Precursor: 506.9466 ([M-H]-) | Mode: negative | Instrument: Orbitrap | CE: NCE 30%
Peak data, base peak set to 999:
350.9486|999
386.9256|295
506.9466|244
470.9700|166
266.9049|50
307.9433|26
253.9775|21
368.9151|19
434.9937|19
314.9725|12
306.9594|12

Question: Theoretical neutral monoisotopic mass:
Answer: 507.9551
Question: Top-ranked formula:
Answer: C22H12Cl4N2O4
Question: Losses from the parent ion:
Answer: ClH (hydrogen chloride) to 470.9700
Question: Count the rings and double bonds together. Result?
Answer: 16
Question: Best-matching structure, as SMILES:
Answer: C(=O)(c1ccccc1O)c1[nH]c(Cl)c(Cl)c1-n1c(C(=O)c2ccccc2O)cc(Cl)c1Cl
Question: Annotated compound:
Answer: Marinopyrrole A
Question: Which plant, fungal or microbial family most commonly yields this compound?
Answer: Streptomycetaceae
